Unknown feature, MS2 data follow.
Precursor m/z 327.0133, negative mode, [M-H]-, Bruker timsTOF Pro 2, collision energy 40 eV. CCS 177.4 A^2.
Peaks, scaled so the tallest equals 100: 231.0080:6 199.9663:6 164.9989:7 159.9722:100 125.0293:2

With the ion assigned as [M-H]-, the free molecule has mass 327.0133 + 1.0073 = 328.0206.
Neutral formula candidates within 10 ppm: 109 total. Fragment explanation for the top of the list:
C7H13ClF4N4S2 -0.2 ppm, 100%
C14H14Cl2N2OS +0.6 ppm, 100%
C10H9N4O7P -0.9 ppm, 100%
C7H5ClF4N8O -1.6 ppm, 100%
Candidates C14H14Cl2N2OS and C10H9N4O7P explain the spectrum equally; C14H14Cl2N2OS is correct (+0.6 ppm, RDBE 8).
Working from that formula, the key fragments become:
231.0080 C9H9Cl2N2O-, loss of C5H4S
199.9663 C8H4Cl2NO-, loss of C6H9NS
159.9722 C6H4Cl2N-, loss of C8H9NOS
Substructures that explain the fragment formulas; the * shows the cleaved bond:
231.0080 *N(C)CC(=O)Nc1cc(Cl)cc(Cl)c1
199.9663 *CC(=O)Nc1cc(Cl)cc(Cl)c1
159.9722 *Nc1cc(Cl)cc(Cl)c1
Taken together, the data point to CN(CC(=O)Nc1cc(Cl)cc(Cl)c1)Cc1cccs1 (C14H14Cl2N2OS).
